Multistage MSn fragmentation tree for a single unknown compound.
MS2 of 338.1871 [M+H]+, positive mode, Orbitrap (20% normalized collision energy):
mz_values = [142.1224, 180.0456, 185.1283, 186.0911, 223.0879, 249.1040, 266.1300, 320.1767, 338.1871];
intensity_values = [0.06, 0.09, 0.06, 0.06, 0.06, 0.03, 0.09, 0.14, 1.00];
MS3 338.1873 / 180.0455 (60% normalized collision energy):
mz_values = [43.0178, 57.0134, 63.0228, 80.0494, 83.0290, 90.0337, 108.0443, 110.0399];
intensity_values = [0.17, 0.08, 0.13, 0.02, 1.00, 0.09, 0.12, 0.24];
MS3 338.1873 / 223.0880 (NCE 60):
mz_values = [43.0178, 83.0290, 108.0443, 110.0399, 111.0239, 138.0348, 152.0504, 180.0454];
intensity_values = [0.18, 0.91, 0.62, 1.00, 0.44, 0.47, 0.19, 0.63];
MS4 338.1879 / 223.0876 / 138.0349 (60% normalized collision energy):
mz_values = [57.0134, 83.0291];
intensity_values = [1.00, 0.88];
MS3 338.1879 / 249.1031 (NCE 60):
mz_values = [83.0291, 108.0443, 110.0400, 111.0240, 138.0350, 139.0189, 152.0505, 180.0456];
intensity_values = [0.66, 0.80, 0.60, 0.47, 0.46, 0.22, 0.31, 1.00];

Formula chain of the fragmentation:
C17H25FN3O3+, minus C8H18N2O gives C9H7FNO2+
C17H25FN3O3+, minus C6H13NO gives C11H12FN2O2+, minus C4H7NO gives C7H5FNO+
C17H25FN3O3+, minus C4H11NO gives C13H14FN2O2+
Composition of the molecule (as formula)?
C17H24FN3O3
Name:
N-{4-fluoro-3-[4-(1-hydroxybutan-2-yl)piperazine-1-carbonyl]phenyl}acetamide
Proposed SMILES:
CCC(CO)N1CCN(C(=O)c2cc(NC(C)=O)ccc2F)CC1
